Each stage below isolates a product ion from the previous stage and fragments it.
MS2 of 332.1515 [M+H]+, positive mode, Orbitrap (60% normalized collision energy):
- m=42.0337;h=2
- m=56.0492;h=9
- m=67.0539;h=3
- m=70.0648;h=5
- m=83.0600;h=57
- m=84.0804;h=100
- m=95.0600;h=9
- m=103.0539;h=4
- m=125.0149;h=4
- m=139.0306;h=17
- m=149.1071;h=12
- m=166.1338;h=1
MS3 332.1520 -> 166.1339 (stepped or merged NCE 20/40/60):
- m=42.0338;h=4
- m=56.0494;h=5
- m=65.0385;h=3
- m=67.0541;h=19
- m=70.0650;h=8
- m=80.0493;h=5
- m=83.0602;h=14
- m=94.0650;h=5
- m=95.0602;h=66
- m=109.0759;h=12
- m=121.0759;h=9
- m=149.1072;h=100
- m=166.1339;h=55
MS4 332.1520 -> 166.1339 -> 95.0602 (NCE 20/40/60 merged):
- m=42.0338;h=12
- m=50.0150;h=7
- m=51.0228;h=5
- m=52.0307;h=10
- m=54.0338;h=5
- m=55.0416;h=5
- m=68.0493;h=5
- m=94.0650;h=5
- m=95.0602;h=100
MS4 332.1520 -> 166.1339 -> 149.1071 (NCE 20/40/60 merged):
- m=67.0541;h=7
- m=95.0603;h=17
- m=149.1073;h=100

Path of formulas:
C18H23ClN3O+ -(C9H7ClO)-> C9H16N3+ -(C4H9N)-> C5H7N2+
C18H23ClN3O+ -(C9H7ClO)-> C9H16N3+ -(H3N)-> C9H13N2+
formula	C18H22ClN3O
smiles	Cn1nccc1C1CCCCN1C(=O)CCc1cccc(Cl)c1
